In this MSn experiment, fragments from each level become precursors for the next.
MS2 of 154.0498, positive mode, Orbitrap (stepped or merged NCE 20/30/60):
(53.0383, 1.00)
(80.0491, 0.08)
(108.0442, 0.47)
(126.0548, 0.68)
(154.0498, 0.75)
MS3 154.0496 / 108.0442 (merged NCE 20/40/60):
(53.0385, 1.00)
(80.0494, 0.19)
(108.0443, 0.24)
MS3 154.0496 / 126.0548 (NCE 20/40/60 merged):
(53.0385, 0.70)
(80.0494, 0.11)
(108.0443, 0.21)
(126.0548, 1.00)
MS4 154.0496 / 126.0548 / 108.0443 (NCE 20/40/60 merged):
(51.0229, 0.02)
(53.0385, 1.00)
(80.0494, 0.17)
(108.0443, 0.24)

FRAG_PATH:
C7H8NO3+, minus CH2O2 gives C6H6NO+
C7H8NO3+, minus CO gives C6H8NO2+, minus H2O gives C6H6NO+
{"adduct": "[M+H]+", "formula": "C7H7NO3", "smiles": "Cc1cc(C(=O)O)[nH]c(=O)c1"}
